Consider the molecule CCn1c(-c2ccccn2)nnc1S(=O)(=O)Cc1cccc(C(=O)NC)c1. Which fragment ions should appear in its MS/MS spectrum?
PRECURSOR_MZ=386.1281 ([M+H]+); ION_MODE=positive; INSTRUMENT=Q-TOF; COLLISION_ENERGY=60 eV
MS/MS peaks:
(119.050) 100 [C8H7O+],
(91.055) 78 [C7H7+],
(131.061) 58,
(148.077) 50 [C9H10NO+],
(120.082) 36 [C8H10N+],
(235.098) 32,
(208.088) 23,
(105.050) 20,
(104.050) 16 [C7H6N+],
(234.091) 15,
(77.040) 14 [C6H5+],
(206.083) 13,
(133.029) 12,
(205.077) 11,
(78.035) 10 [C5H4N+],
(263.095) 10 [C12H15N4OS+],
(89.040) 8 [C7H5+],
(207.092) 7,
(180.082) 7,
(262.086) 7
Ion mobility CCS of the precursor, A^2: 180.7
